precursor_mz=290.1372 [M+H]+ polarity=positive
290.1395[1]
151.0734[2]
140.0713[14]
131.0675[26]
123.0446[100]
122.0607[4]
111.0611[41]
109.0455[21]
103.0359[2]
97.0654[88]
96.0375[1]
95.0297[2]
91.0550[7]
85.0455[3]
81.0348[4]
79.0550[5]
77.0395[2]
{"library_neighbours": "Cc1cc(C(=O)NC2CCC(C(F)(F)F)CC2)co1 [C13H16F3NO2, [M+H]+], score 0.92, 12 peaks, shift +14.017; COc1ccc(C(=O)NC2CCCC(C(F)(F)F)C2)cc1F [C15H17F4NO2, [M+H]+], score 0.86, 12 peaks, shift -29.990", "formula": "C14H18F3NO2", "precursor_ion": "C14H19F3NO2+", "smiles": "C1C(NC(=O)c2cc(C)oc2C)CCCC1C(F)(F)F", "instrument": "Bruker timsTOF Pro 2", "collision_energy": "40 eV", "ccs": "164.5"}
